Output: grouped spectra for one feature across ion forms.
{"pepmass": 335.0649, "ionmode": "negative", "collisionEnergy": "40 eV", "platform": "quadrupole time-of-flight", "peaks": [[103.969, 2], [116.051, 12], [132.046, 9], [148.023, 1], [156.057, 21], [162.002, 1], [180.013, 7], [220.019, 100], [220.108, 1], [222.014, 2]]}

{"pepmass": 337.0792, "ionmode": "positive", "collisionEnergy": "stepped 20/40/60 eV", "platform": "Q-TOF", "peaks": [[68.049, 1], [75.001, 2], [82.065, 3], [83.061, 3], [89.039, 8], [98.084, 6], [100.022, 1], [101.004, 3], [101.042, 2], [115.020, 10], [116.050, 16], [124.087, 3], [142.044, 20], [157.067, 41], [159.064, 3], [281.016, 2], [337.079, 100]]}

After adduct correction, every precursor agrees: 336.0722 from 335.0649 as [M-H]-, 336.0719 from 337.0792 as [M+H]+.
What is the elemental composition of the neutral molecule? C14H16N4O2S2. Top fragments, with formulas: from the [M+H]+ precursor, 142.044 C5H8N3S+; 116.050 C8H6N+; 89.039 C7H5+. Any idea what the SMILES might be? c1(C(C)(C)C)nnc(NS(=O)(=O)c2ccc(C#N)cc2C)s1. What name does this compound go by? N-(5-tert-butyl-1,3,4-thiadiazol-2-yl)-4-cyano-2-methylbenzene-1-sulfonamide.
